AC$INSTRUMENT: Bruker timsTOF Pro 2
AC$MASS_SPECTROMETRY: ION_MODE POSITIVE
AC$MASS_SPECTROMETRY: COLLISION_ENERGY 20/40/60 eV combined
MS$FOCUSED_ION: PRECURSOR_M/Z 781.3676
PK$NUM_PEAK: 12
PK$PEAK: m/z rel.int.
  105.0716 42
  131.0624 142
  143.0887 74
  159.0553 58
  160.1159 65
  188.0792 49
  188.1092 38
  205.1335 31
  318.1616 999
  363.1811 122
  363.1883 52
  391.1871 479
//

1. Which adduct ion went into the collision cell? [2M+H]+
2. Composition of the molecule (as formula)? C21H22N6O2
3. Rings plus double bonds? 14
4. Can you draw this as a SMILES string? NC(=O)C1(c2ccccc2)CCN(C(=O)Cc2ccc(-n3cnnn3)cc2)CC1
